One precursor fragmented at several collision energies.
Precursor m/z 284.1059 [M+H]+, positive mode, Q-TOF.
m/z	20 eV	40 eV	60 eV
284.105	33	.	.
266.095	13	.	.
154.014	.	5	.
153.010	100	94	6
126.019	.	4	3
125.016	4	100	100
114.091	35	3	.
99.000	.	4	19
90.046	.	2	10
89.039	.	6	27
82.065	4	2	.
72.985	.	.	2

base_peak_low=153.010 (C8H6ClO+); base_peak_high=125.016 (C7H6Cl+)
Label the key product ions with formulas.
266.095 C14H17ClNO2+, 153.010 C8H6ClO+, 125.016 C7H6Cl+, 114.091 C6H12NO+, 89.039 C7H5+
Formula:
C14H18ClNO3
Putative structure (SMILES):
COC1CC(CO)N(C(=O)c2cc(Cl)ccc2C)C1
